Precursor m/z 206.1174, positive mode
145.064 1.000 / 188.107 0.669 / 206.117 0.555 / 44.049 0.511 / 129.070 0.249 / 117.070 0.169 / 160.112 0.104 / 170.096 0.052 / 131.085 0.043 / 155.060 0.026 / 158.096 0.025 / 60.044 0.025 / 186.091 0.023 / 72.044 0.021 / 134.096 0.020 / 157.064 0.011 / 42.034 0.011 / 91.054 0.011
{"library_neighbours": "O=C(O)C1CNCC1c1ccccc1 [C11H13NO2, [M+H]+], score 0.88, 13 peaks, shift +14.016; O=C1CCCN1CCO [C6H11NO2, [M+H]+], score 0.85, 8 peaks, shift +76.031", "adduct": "[M+H]+", "candidate_formulas": "C12H15NO2 (-0.8 ppm), C7H16ClN5 (+3.4 ppm), C5H15N7S (-4.1 ppm)", "formula": "C12H15NO2", "neutral_losses": "H2O (water) to 188.107", "name": "1-methyl-4-phenylpyrrolidine-3-carboxylic acid", "smiles": "CN1CC(C(=O)O)C(c2ccccc2)C1", "instrument": "Orbitrap ID-X", "collision_energy": "30% (normalized)"}
